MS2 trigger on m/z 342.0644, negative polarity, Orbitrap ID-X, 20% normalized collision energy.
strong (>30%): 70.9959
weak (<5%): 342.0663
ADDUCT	[M-H]-
CANDIDATE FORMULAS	C13H12F3N5OS (+0.6 ppm), C15H16ClF2N3S (-1.4 ppm), C16H6FN9 (-3.9 ppm), C11H17F3N3O2PS (-4.2 ppm); 46 CHNOPSFCl formulas within 5 ppm
FORMULA	C13H12F3N5OS
SMILES	Cc1nnsc1C(=O)NC1CN(c2cc(C(F)(F)F)ccn2)C1
